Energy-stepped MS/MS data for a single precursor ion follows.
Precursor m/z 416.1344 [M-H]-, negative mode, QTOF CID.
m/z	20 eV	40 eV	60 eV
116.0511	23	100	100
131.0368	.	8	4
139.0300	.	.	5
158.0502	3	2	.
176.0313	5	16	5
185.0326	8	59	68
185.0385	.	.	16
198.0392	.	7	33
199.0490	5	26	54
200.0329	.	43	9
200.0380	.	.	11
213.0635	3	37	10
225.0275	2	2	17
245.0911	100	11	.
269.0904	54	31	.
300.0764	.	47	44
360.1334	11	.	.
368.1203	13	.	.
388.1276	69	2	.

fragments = 245.0911 C11H12F3N2O-; 213.0635 C10H8F3N2-; 200.0329 C9H5F3NO-; 199.0490 C9H6F3N2-; 185.0326 C8H4F3N2-
formula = C20H18F3N5O2
smiles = O=C(Nc1cc(C(F)(F)F)ccc1N1CCOCC1)c1cn(-c2ccccc2)nn1
